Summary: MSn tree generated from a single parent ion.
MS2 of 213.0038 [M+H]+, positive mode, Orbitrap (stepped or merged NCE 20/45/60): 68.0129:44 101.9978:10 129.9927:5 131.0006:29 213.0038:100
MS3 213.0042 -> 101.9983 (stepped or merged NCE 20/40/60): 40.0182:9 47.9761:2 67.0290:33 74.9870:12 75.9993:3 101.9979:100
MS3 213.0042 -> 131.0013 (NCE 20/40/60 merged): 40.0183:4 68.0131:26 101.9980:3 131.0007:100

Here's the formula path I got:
C6H5ClF3N2O+ -(C3H2F3O)-> C3H3ClN2+
C6H5ClF3N2O+ -(C2HF3)-> C4H4ClN2O+
Which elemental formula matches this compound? C6H4ClF3N2O
Can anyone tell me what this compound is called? 3-Chloro-5-(2,2,2-trifluoroethoxy)pyridazine
Predicted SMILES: FC(F)(F)COc1cnnc(Cl)c1
